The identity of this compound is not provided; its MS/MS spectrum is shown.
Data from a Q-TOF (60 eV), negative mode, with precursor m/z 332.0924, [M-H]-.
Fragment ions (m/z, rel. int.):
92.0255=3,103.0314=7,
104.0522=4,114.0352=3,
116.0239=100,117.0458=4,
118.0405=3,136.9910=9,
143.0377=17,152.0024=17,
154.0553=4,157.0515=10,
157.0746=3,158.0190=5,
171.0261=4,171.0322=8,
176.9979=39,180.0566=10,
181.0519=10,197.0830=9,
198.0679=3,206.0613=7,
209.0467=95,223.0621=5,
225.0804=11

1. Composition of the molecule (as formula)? C15H16ClN5O2
2. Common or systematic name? 5-chloro-6-{[(3-methyl-1,2,4-oxadiazol-5-yl)(oxan-4-yl)methyl]amino}pyridine-3-carbonitrile
3. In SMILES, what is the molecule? c1(C(Nc2ncc(C#N)cc2Cl)C2CCOCC2)nc(C)no1
